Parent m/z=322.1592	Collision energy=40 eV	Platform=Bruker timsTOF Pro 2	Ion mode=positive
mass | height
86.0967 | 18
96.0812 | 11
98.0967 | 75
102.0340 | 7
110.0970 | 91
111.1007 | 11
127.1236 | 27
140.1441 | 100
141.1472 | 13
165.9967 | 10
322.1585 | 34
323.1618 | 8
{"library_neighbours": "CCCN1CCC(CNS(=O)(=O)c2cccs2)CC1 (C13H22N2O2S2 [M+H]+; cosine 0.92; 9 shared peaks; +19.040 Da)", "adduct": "[M+H]+", "candidate_formulas": "C10H22F3N3O5 (+2.4 ppm), C16H23N3O2S (+2.6 ppm), C15H28ClNO2S (-3.1 ppm), C8H22ClF2N7O2 (+8.6 ppm); 33 CHNOPSFCl formulas within 10 ppm", "formula": "C16H23N3O2S", "fragments": "140.1441 C9H18N+, 110.0970 C7H12N+, 98.0967 C6H12N+", "groups": "tertiary amine; nitrile; sulfonamide; benzene ring; piperidine", "name": "3-cyano-N-[(1-propylpiperidin-4-yl)methyl]benzene-1-sulfonamide", "smiles": "CCCN1CCC(CNS(=O)(=O)c2cccc(C#N)c2)CC1"}
